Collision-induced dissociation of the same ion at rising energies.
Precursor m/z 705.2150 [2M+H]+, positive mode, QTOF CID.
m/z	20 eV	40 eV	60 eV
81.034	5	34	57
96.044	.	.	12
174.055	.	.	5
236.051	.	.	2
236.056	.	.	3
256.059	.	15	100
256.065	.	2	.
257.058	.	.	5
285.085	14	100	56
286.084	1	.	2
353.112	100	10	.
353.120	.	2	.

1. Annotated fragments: 285.085 C13H12F3N2O2+; 256.059 C12H9F3NO2+; 96.044 C5H6NO+; 81.034 C5H5O+
2. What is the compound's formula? C17H15F3N2O3
3. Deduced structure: O=C(Nc1cccc(C(F)(F)F)c1)C1CC(=O)N(Cc2ccco2)C1
